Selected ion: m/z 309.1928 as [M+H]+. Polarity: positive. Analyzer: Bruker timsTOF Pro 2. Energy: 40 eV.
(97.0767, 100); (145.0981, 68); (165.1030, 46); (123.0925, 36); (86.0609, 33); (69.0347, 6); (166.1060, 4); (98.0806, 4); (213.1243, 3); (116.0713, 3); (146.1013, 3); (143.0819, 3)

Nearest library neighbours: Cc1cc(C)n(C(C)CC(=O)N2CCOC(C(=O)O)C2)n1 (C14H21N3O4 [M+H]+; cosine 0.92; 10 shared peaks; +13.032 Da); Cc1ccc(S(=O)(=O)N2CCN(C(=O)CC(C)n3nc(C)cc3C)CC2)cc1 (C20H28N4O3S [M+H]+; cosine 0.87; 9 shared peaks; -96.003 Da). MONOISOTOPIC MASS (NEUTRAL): 308.1848. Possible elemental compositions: C12H25FN4O4 (-1.5 ppm), C15H24N4O3 (+2.2 ppm), C10H25ClN8O (+5.0 ppm), C15H24F4N2 (-6.6 ppm); 14 CHNOPSFCl formulas within 10 ppm. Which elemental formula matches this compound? C15H24N4O3. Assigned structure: CNC(=O)C1CN(C(=O)CC(C)n2nc(C)cc2C)CCO1.
